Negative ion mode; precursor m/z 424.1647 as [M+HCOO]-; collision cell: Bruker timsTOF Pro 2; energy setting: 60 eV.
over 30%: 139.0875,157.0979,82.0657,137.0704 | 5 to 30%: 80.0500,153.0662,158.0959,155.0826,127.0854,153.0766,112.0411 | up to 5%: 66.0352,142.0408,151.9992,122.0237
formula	C19H26ClN3O3
smiles	CNC(=O)CC1CN(C(=O)NCC2CC(c3ccc(Cl)cc3)C2)CC1O
